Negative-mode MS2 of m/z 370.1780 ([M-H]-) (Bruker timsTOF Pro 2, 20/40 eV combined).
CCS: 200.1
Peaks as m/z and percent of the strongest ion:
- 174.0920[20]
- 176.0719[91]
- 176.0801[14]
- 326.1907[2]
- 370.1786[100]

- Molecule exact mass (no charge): 371.1845
- Any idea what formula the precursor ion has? C20H24N3O4-
- Main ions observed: 176.0719 C10H10NO2-, 174.0920 C11H12NO-
- Interpret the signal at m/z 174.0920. C11H12NO-
- Loss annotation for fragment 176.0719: C10H14N2O2
- Which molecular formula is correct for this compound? C20H25N3O4
- rdbe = 10
- Which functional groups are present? carboxylic acid; amide; benzene ring
- What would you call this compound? 2-[4-(3-tert-butyl-1,2,4-oxadiazol-5-yl)butanoyl]-1,2,3,4-tetrahydroisoquinoline-3-carboxylic acid
- Write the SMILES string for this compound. CC(C)(C)c1noc(CCCC(=O)N2Cc3ccccc3CC2C(=O)O)n1
